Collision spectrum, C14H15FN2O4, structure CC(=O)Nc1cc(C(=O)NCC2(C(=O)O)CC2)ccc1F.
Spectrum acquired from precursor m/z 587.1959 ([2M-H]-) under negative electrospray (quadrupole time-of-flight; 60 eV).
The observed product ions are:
strong (>30%): 153.0470 [C7H6FN2O-] 175.0510 [C9H7N2O2-] 195.0573 [C9H8FN2O2-] 207.0937 [C11H12FN2O-] 251.0836 [C12H12FN2O3-] 273.0876 [C14H13N2O4-] 293.0945 [C14H14FN2O4-]
medium (5-30%): 132.0451 [C8H6NO-] 152.0517 [C8H7FNO-] 229.0975 [C13H13N2O2-]
weak (<5%): 110.0405 [C6H5FN-]
